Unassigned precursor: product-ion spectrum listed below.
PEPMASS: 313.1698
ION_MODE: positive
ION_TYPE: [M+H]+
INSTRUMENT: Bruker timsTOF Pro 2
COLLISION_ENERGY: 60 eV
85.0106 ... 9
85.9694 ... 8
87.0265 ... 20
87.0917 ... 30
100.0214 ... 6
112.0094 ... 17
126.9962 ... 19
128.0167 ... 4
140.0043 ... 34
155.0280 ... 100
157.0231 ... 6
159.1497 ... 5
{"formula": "C14H24N4O2S", "smiles": "CCc1cnc(NC(=O)N2CCN(C(CC)CO)CC2)s1", "name": "N-(5-ethyl-1,3-thiazol-2-yl)-4-(1-hydroxybutan-2-yl)piperazine-1-carboxamide"}
